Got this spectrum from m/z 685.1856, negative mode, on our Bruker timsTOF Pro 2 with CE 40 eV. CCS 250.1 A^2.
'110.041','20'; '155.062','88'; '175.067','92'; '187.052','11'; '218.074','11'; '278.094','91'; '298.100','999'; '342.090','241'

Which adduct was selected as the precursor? [2M-H]-. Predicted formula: C17H14FN3O4. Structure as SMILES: Cc1c(C(=O)NCc2ccc(C(=O)O)o2)cnn1-c1ccccc1F.
